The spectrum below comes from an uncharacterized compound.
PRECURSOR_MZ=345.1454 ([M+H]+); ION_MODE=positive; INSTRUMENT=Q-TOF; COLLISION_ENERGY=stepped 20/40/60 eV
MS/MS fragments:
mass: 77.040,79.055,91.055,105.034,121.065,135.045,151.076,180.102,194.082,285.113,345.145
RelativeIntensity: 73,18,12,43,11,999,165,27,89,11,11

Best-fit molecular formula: C18H20N2O5. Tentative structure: COc1cc(CNC(=O)NCc2ccc3c(c2)OCO3)cc(OC)c1. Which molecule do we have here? 3-[(1,3-dioxaindan-5-yl)methyl]-1-[(3,5-dimethoxyphenyl)methyl]urea.
